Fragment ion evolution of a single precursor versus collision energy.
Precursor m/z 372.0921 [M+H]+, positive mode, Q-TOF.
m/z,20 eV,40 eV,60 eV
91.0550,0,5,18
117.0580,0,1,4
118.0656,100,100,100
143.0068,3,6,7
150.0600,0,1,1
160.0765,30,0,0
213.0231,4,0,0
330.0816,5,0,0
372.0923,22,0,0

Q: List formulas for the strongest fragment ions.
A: 118.0656 C8H8N+
Q: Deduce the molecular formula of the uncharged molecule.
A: C19H15ClFN3O2
Q: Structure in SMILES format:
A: CC(=O)N1c2ccccc2CC1c1nc(Cc2ccc(F)cc2Cl)no1
